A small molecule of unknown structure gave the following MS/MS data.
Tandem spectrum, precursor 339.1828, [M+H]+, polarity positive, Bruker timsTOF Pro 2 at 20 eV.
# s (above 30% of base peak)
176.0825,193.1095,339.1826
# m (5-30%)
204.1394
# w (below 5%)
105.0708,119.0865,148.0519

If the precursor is [M+H]+, then M = 339.1828 - 1.0073 = 338.1755 Da.
formula_candidates=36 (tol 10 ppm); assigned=C19H22N4O2; error=+3.7 ppm; rdbe=11
Sub-formulas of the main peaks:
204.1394 C13H18NO+, loss of C6H5N3O
193.1095 C9H13N4O+, loss of C10H10O
176.0825 C9H10N3O+, loss of C10H13NO
148.0519 C7H6N3O+, loss of C12H17NO
119.0865 C9H11+, loss of C10H12N4O2
105.0708 C8H9+, loss of C11H14N4O2
Fragment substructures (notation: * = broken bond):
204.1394 *CCCNC(=O)CCc1ccc(C)cc1
193.1095 *NCCCn1nc2ccccn2c1=O
176.0825 *CCCn1nc2ccccn2c1=O
148.0519 *Cn1nc2ccccn2c1=O
Output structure Cc1ccc(CCC(=O)NCCCn2nc3ccccn3c2=O)cc1, formula C19H22N4O2.
